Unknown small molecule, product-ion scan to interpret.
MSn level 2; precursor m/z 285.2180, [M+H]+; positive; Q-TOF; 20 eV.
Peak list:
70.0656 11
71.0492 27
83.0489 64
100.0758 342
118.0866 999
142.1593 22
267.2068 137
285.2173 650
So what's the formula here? C15H28N2O3. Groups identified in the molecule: alcohol, urea. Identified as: 3-[(3-hydroxyoxolan-3-yl)methyl]-1-[(1-methylcycloheptyl)methyl]urea. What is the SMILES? C1COCC1(O)CNC(=O)NCC1(C)CCCCCC1.
